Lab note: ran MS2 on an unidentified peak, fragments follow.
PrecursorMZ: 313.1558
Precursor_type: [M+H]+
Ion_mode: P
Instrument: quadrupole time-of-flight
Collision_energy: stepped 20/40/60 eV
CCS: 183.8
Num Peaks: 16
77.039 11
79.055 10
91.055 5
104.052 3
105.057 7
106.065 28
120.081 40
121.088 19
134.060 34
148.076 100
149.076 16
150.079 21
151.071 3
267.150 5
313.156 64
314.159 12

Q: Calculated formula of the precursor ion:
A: C18H21N2O3+
Q: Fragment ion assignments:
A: 148.076 C9H10NO+; 134.060 C8H8NO+; 120.081 C8H10N+
Q: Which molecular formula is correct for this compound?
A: C18H20N2O3
Q: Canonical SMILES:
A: CN(C)c1cccc(C(=O)NC(Cc2ccccc2)C(=O)O)c1
